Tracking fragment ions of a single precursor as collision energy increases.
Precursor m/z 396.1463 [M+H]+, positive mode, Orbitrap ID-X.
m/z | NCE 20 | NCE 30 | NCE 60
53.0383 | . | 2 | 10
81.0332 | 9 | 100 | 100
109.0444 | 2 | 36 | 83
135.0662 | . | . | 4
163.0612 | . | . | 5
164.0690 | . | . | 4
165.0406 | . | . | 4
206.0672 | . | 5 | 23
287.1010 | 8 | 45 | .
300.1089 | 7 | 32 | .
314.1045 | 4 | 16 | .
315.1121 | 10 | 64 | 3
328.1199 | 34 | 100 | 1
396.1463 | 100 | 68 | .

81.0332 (C5H5O+) becomes the base peak at high energy, while 396.1463 (C20H19FN5O3+) holds that role at low energy.
fragments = 328.1199 C16H15FN5O2+; 314.1045 C15H13FN5O2+; 300.1089 C14H14N5O3+; 287.1010 C13H13N5O3+; 206.0672 C8H8N5O2+; 109.0444 C7H6F+; 81.0332 C5H5O+
formula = C20H18FN5O3
smiles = Cn1c(=O)n(Cc2ccccc2F)c(=O)c2c1nc1n2CCN1Cc1ccco1
